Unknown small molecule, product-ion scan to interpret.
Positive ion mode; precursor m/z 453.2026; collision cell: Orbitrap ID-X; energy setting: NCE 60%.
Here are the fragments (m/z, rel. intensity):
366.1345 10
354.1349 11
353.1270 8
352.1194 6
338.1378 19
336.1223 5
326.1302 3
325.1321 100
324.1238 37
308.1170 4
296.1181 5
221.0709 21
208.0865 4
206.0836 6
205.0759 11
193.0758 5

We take [M+H]+, so the intact neutral weighs 453.2026 - 1.0073 = 452.1953 Da.
The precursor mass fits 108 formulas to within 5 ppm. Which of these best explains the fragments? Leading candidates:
C16H36ClF2N4O2PS 0.0 ppm, 79%
C18H28N8O4S -0.2 ppm, 78%
C12H27F3N8O7 -0.3 ppm, 79%
C26H24N6O2 -1.7 ppm, 91%
C17H26FN10O2P -1.9 ppm, 86%
Chosen: C26H24N6O2. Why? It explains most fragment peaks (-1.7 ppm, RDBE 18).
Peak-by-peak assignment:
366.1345 C22H16N5O+, loss of C4H9NO
354.1349 C21H16N5O+, loss of C5H9NO
324.1238 C20H14N5+, loss of C6H11NO2
221.0709 C14H9N2O+, loss of C12H16N4O
205.0759 C14H9N2+, loss of C12H16N4O2
Possible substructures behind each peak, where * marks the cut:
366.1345 *COc1cccc(-c2nc(Nc3ccc4[nH]ncc4c3)c3ccccc3n2)c1
354.1349 *Oc1cccc(-c2nc(Nc3ccc4[nH]ncc4c3)c3ccccc3n2)c1
221.0709 *Oc1cccc(-c2nc(*)c3ccccc3n2)c1
205.0759 *c1cccc(-c2nc(*)c3ccccc3n2)c1
State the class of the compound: Organoheterocyclic compounds > Diazanaphthalenes > Benzodiazines
Hence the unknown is CC(C)NC(=O)COc1cccc(-c2nc(Nc3ccc4[nH]ncc4c3)c3ccccc3n2)c1, corresponding to C26H24N6O2.
